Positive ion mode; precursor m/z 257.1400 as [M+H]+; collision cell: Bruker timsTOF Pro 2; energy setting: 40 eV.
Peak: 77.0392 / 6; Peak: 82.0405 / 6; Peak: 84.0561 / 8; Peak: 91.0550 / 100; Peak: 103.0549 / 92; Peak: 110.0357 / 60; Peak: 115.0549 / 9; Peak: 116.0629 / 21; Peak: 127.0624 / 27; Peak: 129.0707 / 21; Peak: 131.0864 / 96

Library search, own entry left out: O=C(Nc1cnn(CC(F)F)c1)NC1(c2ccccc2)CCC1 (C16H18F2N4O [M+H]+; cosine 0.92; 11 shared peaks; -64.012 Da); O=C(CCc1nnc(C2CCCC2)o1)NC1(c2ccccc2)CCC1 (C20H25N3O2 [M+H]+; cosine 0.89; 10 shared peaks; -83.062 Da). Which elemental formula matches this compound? C14H16N4O. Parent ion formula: C14H17N4O+. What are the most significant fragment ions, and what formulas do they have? 131.0864 C10H11+, 103.0549 C8H7+, 91.0550 C7H7+. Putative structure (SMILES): O=C(Nc1cn[nH]c1)NC1(c2ccccc2)CCC1.
